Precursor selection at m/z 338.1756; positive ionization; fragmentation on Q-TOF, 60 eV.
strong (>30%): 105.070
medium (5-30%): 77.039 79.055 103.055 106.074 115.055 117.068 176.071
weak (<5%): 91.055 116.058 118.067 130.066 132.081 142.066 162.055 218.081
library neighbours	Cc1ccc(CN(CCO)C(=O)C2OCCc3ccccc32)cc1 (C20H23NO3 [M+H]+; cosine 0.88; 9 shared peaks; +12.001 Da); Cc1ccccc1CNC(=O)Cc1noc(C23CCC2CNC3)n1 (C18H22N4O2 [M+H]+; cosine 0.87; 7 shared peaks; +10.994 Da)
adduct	[M+H]+
neutral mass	337.1678
formula	C21H23NO3
fragments	176.071 C10H10NO2+; 105.070 C8H9+; 103.055 C8H7+; 79.055 C6H7+; 77.039 C6H5+
smiles	Cc1ccc(CC(C)C(=O)N2CCc3ccc(C(=O)O)cc3C2)cc1
